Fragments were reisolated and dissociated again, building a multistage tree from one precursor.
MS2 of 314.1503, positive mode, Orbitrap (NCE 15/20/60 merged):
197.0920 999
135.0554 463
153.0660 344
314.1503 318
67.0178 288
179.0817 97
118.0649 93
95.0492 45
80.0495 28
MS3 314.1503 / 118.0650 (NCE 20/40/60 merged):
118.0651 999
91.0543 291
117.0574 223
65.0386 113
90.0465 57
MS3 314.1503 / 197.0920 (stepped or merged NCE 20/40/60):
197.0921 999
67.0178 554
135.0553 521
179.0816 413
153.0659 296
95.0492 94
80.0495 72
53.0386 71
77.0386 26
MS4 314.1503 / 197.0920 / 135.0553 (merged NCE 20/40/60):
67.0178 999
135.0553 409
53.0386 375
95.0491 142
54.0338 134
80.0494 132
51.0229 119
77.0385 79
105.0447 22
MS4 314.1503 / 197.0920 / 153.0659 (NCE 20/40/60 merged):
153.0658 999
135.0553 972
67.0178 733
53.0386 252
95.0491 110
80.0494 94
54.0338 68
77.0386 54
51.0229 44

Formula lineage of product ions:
C17H20N3O3+, minus C9H12N2O3 gives C8H8N+
Q: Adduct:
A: [M+H]+
Q: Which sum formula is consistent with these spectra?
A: C17H19N3O3
Q: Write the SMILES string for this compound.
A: CC1Cc2c(C(=O)N3Cc4ccccc4CO3)n[nH]c2C(C)O1
